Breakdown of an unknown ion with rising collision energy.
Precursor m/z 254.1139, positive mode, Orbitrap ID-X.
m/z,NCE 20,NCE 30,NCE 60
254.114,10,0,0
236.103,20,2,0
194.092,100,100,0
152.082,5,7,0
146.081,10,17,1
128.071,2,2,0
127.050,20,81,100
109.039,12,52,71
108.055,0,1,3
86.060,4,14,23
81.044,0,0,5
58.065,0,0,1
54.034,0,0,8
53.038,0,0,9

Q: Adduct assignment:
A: [M+H]+
Q: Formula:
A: C11H15N3O4
Q: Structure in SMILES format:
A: Cc1cn[nH]c1C(=O)N1CCOCC1CC(=O)O
